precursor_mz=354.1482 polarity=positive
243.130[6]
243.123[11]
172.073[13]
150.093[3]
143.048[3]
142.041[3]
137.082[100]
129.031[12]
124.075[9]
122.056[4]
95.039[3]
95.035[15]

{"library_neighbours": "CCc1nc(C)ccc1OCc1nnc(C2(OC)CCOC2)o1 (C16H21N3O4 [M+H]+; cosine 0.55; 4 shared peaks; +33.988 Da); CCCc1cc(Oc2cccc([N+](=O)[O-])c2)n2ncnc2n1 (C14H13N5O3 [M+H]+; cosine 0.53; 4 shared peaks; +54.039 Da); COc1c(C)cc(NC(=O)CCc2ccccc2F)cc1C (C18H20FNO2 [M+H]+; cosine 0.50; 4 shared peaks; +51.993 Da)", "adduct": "[M+Na]+", "candidate_formulas": "C19H22FNO3 (+1.8 ppm), C19H25NO2S (-4.9 ppm), C22H21NO2 (+5.3 ppm), C10H26ClN5O5 (-9.9 ppm); 41 CHNOPSFCl formulas within 10 ppm", "formula": "C19H22FNO3", "precursor_ion": "C19H22FNNaO3+", "smiles": "CN(CCc1ccccc1O)C(=O)C(C)(C)Oc1ccc(F)cc1", "instrument": "Bruker timsTOF Pro 2", "collision_energy": "40 eV", "ccs": "179.0"}
